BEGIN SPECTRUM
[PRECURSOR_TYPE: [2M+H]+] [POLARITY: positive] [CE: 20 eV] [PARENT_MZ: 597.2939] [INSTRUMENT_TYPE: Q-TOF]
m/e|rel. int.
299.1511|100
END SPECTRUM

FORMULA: C16H18N4O2
